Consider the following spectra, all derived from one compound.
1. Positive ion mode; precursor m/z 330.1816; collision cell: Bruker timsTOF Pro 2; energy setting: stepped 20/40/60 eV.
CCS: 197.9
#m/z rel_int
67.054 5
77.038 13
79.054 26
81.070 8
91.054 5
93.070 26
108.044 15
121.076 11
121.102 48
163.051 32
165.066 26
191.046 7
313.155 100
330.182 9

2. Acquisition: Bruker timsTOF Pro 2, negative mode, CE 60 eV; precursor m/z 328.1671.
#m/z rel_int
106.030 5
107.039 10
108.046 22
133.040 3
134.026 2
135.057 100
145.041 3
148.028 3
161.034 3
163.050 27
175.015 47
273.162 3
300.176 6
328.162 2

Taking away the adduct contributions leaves 329.1743 from 330.1816 as [M+H]+, 329.1744 from 328.1671 as [M-H]-.
formula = C18H23N3O3
fragments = from the [M+H]+ precursor, 313.155 C18H21N2O3+; 165.066 C8H9N2O2+; 163.051 C8H7N2O2+; 121.102 C9H13+; 93.070 C7H9+
name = 9-amino-N-(3-methyl-2-oxo-2,3-dihydro-1,3-benzoxazol-5-yl)bicyclo[3.3.1]nonane-3-carboxamide
smiles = Cn1c(=O)oc2ccc(NC(=O)C3CC4CCCC(C3)C4N)cc21
